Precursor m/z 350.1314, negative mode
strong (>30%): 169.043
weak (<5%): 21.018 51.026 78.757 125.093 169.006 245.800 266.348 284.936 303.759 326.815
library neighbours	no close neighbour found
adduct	[M-H]-
candidate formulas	C22H22ClNO (-0.9 ppm), C20H18FN3O2 (+1.1 ppm), C12H17N9O4 (-4.8 ppm), C13H23F2N5S2 (+6.8 ppm), C18H26NO2PS (-10.0 ppm); 67 CHNOPSFCl formulas within 10 ppm
formula	C20H18FN3O2
smiles	O=C(Nc1ccc(OC2CCC2)c(F)c1)c1cnn(-c2ccccc2)c1
instrument	Bruker timsTOF Pro 2
collision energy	60 eV
ccs	213.9
